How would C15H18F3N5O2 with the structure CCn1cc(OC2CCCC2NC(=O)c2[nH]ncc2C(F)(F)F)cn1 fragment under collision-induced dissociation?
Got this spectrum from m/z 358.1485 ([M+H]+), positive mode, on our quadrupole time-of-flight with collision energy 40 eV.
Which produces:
HIGH (> 30 %): 84.081 [C5H10N+], 163.012 [C5H2F3N2O+]
MID (5–30 %): 113.071 [C5H9N2O+], 120.020 [C5H2N3O+], 160.032, 186.067, 206.073 [C10H9FN3O+], 226.080
LOW (≤ 5 %): 85.040 [C3H5N2O+], 140.026 [C5H3FN3O+], 143.006, 159.056 [C9H7N2O+], 180.038 [C5H5F3N3O+], 246.085 [C10H11F3N3O+]
CCS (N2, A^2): 176.6
